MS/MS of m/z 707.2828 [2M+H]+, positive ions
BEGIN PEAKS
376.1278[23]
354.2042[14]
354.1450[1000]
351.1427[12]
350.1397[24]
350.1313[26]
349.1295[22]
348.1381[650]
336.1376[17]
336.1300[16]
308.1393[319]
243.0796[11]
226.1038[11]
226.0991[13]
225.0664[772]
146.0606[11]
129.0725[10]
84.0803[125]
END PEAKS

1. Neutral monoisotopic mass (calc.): 353.1376
2. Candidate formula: C19H19N3O4
3. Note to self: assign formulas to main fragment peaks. 354.1450 C19H20N3O4+; 308.1393 C18H18N3O2+; 225.0664 C13H9N2O2+; 84.0803 C5H10N+
4. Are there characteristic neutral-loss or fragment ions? 84.0803 = tetrahydropyridinium (piperidine type)
5. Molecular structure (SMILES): O=C(Nc1cccc(C(=O)N2CCCCC2C(=O)O)c1)c1cccnc1
6. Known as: 1-[3-(pyridine-3-amido)benzoyl]piperidine-2-carboxylic acid
7. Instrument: Bruker timsTOF Pro 2
8. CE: 40 eV
9. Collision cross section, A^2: 257.0
